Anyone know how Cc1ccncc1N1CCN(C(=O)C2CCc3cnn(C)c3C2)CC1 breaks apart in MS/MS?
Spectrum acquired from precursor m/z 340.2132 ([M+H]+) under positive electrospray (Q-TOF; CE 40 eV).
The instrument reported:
mz,intensity
83.0598,3
94.0657,8
108.0815,2
133.0763,5
135.0926,100
163.0878,4
178.1345,64
340.2137,9
Collision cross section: 182.8
